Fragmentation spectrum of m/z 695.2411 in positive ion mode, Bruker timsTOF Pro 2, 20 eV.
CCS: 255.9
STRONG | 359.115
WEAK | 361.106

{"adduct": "[2M+Na]+", "formula": "C15H20N4O3S"}
